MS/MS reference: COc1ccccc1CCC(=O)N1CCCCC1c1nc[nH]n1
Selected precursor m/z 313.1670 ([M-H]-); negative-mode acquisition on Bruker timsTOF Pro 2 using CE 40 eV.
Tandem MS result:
151.0988 ... 100
146.0611 ... 15
147.0465 ... 10
119.0502 ... 9
134.0723 ... 8
144.0450 ... 5
149.0828 ... 2
68.0262 ... 2
118.0408 ... 2
CCS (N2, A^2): 176.5
